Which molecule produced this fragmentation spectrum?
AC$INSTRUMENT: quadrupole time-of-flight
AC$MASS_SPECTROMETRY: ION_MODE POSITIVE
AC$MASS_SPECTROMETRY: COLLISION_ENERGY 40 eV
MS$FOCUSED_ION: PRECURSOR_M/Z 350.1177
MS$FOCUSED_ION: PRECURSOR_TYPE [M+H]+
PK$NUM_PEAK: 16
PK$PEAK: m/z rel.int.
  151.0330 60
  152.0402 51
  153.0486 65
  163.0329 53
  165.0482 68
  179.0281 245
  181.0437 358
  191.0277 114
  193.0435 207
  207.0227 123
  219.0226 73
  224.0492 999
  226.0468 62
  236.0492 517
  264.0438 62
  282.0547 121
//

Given [M+H]+, one obtains M = 350.1177 - 1.0073 = 349.1104 Da.
Exam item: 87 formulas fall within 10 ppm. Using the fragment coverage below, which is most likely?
C16H19N3O4S +2.3 ppm, 100%
C15H21ClFNO5 +3.4 ppm, 100%
C14H21FNO6P +3.9 ppm, 100%
Tied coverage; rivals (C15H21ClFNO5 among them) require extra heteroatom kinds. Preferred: C16H19N3O4S, +2.3 ppm, RDBE 9.
The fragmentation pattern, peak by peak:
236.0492 C10H10N3O2S+, loss of C6H10O2
224.0492 C9H10N3O2S+, loss of C7H10O2
193.0435 C9H9N2OS+, loss of C7H11NO3
181.0437 C8H9N2OS+, loss of C8H11NO3
179.0281 C8H7N2OS+, loss of C8H13NO3
Which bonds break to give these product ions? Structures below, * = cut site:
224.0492 *Nc1nc(-c2cc(C(N)=O)oc2C)cs1
181.0437 *Nc1nc(-c2cc(*)oc2C)cs1
179.0281 *Nc1nc(-c2cc(*)oc2C)cs1
Answer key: 4-{2-[2-(cyclopentyloxy)acetamido]-1,3-thiazol-4-yl}-5-methylfuran-2-carboxamide (C16H19N3O4S); SMILES Cc1oc(C(N)=O)cc1-c1csc(NC(=O)COC2CCCC2)n1
